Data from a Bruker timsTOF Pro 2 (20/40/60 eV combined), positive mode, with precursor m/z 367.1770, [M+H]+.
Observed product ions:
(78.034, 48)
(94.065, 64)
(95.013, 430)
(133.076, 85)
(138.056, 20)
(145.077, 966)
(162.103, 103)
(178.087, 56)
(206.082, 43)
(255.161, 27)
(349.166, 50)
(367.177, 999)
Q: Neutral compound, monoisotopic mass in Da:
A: 366.1692
Q: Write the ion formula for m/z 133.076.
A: C8H9N2+
Q: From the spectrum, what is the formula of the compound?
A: C20H22N4O3
Q: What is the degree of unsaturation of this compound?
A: 12
Q: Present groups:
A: amide, pyridine, piperidine, furan, imidazole
Q: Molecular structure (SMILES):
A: O=C(NCCc1cn2ccccc2n1)C1CCCN(C(=O)c2ccco2)C1
